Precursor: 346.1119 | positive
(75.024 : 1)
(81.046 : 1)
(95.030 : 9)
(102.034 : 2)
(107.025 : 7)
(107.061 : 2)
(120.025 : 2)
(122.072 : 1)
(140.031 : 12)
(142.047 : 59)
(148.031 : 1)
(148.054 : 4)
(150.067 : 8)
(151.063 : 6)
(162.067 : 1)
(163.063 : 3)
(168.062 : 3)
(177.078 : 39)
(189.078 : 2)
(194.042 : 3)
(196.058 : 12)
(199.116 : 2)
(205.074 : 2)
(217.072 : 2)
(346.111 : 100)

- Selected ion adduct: [M+H]+
- Give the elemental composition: C16H13F2N5O2
- What's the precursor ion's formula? C16H14F2N5O2+
- Annotate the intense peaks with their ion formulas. 196.058 C10H8F2NO+, 142.047 C7H6F2N+, 140.031 C7H4F2N+
- SMILES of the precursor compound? Cc1noc2ncnc(NC3CCN(c4c(F)cccc4F)C3=O)c12
- Which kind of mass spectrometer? Bruker timsTOF Pro 2
- Energy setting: stepped 20/40/60 eV
- Collision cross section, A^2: 177.2
